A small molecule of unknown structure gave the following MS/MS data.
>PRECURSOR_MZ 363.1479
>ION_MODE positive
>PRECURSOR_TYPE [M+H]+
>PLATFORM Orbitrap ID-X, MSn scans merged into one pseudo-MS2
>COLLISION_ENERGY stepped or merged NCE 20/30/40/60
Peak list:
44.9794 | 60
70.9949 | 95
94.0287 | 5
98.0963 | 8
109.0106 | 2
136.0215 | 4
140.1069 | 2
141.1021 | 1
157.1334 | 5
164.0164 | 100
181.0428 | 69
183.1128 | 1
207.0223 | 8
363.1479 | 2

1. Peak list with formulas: 207.0223 C9H7N2O2S+, 181.0428 C8H9N2OS+, 164.0164 C8H6NOS+
2. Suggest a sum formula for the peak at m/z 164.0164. C8H6NOS+
3. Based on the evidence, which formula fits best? C17H22N4O3S
4. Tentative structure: CC(=O)N1CCC(CNC(=O)NCc2csc(-c3ccco3)n2)CC1
